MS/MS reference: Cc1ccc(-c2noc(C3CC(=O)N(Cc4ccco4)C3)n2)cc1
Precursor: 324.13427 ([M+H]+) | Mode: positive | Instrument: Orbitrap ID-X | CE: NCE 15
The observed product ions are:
peak_mz:81.03323; rel_int:100 / peak_mz:256.10800; rel_int:53 / peak_mz:227.08141; rel_int:7 / peak_mz:324.13315; rel_int:6 / peak_mz:213.10216; rel_int:4 / peak_mz:133.07590; rel_int:3 / peak_mz:124.03914; rel_int:2
